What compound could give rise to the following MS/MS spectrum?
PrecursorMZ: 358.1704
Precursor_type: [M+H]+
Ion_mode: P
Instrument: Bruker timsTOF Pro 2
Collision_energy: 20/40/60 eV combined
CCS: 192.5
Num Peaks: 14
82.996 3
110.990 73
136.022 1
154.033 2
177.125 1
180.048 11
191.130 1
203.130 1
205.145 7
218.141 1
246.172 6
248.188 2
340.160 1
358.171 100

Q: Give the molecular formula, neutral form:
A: C18H23N5OS
Q: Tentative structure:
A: O=C(c1ccsc1)N1CCN(c2cc(N3CCCCC3)ncn2)CC1
